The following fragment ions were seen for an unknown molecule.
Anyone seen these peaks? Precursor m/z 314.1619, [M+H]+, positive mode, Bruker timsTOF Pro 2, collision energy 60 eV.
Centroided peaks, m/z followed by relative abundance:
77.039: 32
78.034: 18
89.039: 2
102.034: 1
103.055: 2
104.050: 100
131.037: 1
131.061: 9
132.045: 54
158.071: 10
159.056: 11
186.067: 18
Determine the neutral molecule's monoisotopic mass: 313.1539
Molecular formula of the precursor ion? C16H20N5O2+
Determine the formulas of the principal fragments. 186.067 C10H8N3O+; 132.045 C8H6NO+; 104.050 C7H6N+; 78.034 C5H4N+; 77.039 C6H5+
Looking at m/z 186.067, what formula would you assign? C10H8N3O+
Neutral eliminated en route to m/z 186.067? C6H12N2O
Which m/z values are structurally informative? 77.039 = phenyl
Elemental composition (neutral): C16H19N5O2
Anyone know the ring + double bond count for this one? 10
Can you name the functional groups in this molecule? amide; secondary amine; benzene ring; morpholine; pyrrolidine
Canonical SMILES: Cc1cc(-n2cncn2)ccc1C(=O)N1CCOC2CNCC21
